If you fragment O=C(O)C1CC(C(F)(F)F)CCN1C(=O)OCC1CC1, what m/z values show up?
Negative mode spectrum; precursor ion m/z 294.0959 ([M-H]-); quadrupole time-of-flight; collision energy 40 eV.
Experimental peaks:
Product m/z|Abund
68.995|0.72
69.033|0.12
71.050|0.04
80.050|0.35
82.009|0.21
90.035|0.05
92.049|0.05
102.015|0.84
110.040|0.11
130.047|0.14
150.054|1.00
194.043|0.07
196.059|0.11
202.032|0.04
222.036|0.07
CCS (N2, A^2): 184.1
